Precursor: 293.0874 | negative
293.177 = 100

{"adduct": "[M+Cl]-", "neutral_mass": "258.1180", "candidate_formulas": "C12H16F2N2O2 (+0.1 ppm), C13H20FO2P (-1.9 ppm), C15H18N2S (-4.1 ppm); 8 CHNOPSFCl formulas within 5 ppm", "formula": "C12H16F2N2O2", "precursor_ion": "C12H16ClF2N2O2-", "instrument": "Orbitrap ID-X", "collision_energy": "15% (normalized)"}
